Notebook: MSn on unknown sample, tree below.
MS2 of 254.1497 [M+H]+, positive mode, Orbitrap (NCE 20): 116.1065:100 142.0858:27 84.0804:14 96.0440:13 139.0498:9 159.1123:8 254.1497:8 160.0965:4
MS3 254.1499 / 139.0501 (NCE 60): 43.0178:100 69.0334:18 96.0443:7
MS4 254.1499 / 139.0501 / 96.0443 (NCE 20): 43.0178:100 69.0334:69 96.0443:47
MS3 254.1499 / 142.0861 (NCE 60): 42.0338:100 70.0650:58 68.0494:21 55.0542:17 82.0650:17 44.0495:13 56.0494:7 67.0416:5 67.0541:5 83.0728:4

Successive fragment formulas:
C12H20N3O3+, minus C6H13NO gives C6H7N2O2+, minus CHNO gives C5H6NO+
C12H20N3O3+, minus C5H8N2O gives C7H12NO2+
Based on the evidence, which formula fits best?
C12H19N3O3
Give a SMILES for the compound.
N1(C(=O)NCc2ncoc2C)CCCC(OC)C1
Substance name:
3-methoxy-N-[(5-methyl-1,3-oxazol-4-yl)methyl]piperidine-1-carboxamide
